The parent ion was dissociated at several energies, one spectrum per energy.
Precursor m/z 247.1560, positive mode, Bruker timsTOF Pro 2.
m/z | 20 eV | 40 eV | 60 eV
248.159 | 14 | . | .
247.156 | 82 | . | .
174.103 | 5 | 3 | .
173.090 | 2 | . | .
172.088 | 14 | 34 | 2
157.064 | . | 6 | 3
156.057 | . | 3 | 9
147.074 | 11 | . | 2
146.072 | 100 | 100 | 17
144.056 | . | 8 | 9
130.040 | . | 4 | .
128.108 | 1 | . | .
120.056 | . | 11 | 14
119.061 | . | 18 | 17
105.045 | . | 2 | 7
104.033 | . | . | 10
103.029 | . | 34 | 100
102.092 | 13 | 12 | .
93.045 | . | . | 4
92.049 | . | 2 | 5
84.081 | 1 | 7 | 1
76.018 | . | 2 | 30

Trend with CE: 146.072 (C8H8N3+) dominant early, 103.029 (C6H3N2+) dominant late.
Adduct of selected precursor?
[M+H]+
MolecularFormula:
C13H18N4O
Proposed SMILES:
N#Cc1ccnc(N2CCN(CCCO)CC2)c1
